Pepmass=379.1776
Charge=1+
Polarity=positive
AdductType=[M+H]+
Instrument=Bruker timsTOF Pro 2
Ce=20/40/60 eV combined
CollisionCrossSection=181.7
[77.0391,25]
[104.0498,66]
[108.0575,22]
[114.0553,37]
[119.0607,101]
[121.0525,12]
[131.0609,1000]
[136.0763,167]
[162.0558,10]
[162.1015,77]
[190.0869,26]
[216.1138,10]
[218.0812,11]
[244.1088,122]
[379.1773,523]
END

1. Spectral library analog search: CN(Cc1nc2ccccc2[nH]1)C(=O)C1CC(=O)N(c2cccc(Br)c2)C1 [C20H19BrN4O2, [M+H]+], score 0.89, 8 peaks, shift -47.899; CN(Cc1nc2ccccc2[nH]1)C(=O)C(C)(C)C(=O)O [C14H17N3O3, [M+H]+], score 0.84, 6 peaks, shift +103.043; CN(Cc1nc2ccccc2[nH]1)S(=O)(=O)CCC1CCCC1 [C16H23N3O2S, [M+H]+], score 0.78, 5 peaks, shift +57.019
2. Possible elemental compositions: C14H28F2O9 (+0.5 ppm), C21H22N4O3 (+3.0 ppm), C9H22F4N10S (+4.6 ppm), C16H31ClN4S2 (+6.5 ppm), C16H20F2N8O (-6.6 ppm); 83 CHNOPSFCl formulas within 10 ppm
3. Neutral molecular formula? C21H22N4O3
4. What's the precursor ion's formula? C21H23N4O3+
5. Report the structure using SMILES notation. COc1cccc(N2CC(C(=O)N(C)Cc3nc4ccccc4[nH]3)CC2=O)c1
